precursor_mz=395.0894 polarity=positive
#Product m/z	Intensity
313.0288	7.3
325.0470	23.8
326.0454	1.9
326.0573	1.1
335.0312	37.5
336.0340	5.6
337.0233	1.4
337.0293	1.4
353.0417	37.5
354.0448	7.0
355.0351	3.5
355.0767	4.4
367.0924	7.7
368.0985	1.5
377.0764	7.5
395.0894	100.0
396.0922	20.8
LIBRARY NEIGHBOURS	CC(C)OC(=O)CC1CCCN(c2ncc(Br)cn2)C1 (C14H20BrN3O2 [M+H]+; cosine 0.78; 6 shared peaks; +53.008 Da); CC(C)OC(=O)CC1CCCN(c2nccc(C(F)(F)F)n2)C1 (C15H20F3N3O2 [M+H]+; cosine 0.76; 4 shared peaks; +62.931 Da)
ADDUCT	[M+H]+
CANDIDATE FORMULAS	C18H19FN2O3S2 (0.0 ppm), C26H15FOS (-1.6 ppm), C15H17F3N2O5S (+2.8 ppm), C14H20Cl2F4N2O2 (-4.2 ppm), C15H21Cl2FN4OS (+6.1 ppm); 206 CHNOPSFCl formulas within 10 ppm
FORMULA	C15H17F3N2O5S
NEUTRAL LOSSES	H2O (water) to 377.0764; CO (carbon monoxide) to 367.0924; C3H6 (propene) to 353.0417
SMILES	CC(C)N1CCN(S(=O)(=O)c2ccc(C(=O)O)c(C(F)(F)F)c2)CC1=O
INSTRUMENT	Bruker timsTOF Pro 2
COLLISION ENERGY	20 eV
CCS	190.2
